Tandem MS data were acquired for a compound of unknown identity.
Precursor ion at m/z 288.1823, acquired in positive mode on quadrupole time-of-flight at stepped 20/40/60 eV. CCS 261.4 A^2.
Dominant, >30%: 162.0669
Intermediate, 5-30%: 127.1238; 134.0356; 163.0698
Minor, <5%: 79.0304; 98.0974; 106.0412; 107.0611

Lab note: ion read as [M+H]+, so M = 288.1823 - 1.0073 = 287.1750 Da.
Exam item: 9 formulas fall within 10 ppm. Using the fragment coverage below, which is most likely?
C15H21N5O +1.4 ppm, 95%
C12H22FN5O2 -2.5 ppm, 21%
C13H26N3O2P -4.3 ppm, 21%
Formula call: C15H21N5O | +1.4 ppm | RDBE 8
With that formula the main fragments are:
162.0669 C8H8N3O+, loss of C7H14N2
134.0356 C6H4N3O+, loss of C9H18N2
127.1238 C7H15N2+, loss of C8H7N3O
107.0611 C6H7N2+, loss of C9H15N3O
106.0412 C5H4N3+, loss of C10H18N2O
Which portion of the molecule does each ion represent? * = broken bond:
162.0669 *C(=O)Nc1cnc(C2CC2)nc1
127.1238 *N1CCN(C2CC2)CC1
With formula C15H21N5O, the structure that explains the spectrum is O=C(Nc1cnc(C2CC2)nc1)N1CCN(C2CC2)CC1.
